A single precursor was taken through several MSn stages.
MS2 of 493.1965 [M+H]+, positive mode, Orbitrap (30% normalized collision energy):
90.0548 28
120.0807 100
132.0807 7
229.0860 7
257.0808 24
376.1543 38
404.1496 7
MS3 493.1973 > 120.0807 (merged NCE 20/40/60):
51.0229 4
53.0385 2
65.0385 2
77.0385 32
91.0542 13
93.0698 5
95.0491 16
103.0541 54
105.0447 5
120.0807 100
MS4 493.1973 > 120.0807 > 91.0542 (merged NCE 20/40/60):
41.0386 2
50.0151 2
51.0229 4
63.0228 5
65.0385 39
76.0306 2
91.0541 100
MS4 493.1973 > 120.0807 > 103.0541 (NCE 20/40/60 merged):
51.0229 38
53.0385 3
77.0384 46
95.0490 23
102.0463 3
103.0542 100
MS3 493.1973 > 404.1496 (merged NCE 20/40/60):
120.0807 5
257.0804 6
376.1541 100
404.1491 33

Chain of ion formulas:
C27H29N2O7+ -(C19H19NO7)-> C8H10N+ -(CH3N)-> C7H7+
C27H29N2O7+ -(C19H19NO7)-> C8H10N+ -(H3N)-> C8H7+
C27H29N2O7+ -(C3H7NO2)-> C24H22NO5+
- Predicted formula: C27H28N2O7
- Compound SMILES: Cc1cc(OCC(=O)NC(Cc2ccccc2)C(=O)NCCC(=O)O)c2c3c(c(=O)oc2c1)CCC3
- Record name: EiM07-17368
